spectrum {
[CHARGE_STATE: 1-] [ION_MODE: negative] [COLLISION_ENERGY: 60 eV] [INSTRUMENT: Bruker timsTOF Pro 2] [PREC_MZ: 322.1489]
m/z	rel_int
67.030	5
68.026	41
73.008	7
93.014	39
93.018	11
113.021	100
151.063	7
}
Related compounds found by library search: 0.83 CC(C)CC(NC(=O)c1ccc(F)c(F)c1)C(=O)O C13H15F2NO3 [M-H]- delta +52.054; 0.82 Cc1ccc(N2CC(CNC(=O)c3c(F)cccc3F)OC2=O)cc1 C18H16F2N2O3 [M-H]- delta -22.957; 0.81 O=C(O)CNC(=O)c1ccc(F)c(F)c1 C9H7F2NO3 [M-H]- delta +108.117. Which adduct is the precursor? [M-H]-. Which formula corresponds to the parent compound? C15H19F2N5O. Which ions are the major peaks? 151.063 C6H7N4O-; 113.021 C6H3F2-; 93.014 C6H2F-; 73.008 C6H-; 68.026 C2H2N3-; 67.030 C3H3N2-. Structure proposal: CC(c1ccc(F)c(F)c1)N(C)C(=O)NCCCn1cncn1.
